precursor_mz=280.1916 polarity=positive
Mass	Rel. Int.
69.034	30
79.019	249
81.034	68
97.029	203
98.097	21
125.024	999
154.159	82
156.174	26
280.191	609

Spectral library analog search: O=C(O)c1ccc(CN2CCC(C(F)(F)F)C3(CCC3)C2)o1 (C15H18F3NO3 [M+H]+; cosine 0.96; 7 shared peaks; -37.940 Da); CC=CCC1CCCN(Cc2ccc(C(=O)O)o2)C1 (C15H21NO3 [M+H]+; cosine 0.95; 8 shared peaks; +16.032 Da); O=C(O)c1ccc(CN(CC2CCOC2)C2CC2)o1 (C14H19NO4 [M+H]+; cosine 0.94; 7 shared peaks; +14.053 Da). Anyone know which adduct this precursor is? [M+H]+. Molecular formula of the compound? C16H25NO3. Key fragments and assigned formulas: 125.024 C6H5O3+; 97.029 C5H5O2+; 79.019 C5H3O+. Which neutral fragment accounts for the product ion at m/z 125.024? C10H21N. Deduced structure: CC(C)CC1CCCCCN1Cc1ccc(C(=O)O)o1. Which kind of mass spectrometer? Bruker timsTOF Pro 2. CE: 20/40/60 eV combined. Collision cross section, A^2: 167.6.
